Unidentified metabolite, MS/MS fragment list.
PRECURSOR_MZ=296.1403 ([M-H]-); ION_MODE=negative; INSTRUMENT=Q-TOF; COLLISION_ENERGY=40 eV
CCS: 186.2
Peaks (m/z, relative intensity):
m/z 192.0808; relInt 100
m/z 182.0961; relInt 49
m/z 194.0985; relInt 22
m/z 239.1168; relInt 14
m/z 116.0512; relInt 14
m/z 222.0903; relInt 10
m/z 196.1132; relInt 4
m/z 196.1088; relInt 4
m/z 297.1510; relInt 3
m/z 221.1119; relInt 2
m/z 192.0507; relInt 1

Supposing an [M-H]- ion, M works out to 296.1403 + 1.0073 = 297.1476 Da.
Within 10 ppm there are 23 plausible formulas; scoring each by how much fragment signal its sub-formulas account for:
C17H19N3O2 -0.5 ppm, 97%
C8H21FN7O2P -0.9 ppm, 94%
C10H16FN9O +4.7 ppm, 99%
Equal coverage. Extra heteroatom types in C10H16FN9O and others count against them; C17H19N3O2 stands (-0.5 ppm, RDBE 10).
Top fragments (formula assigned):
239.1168 C15H15N2O-, loss of C2H3NO
222.0903 C15H12NO-, loss of C2H6N2O
196.1132 C14H14N-, loss of C3H4N2O2
194.0985 C14H12N-, loss of C3H6N2O2
182.0961 C13H12N-, loss of C4H6N2O2
116.0512 C8H6N-, loss of C9H12N2O2
Interpreted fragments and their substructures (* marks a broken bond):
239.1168 *NC(=O)CNc1ccccc1Cc1ccccc1
222.0903 *C(=O)CNc1ccccc1Cc1ccccc1
196.1132 *CNc1ccccc1Cc1ccccc1
194.0985 *CNc1ccccc1Cc1ccccc1
In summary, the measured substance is N(C)C(=O)NC(=O)CNc1ccccc1Cc1ccccc1, of composition C17H19N3O2.
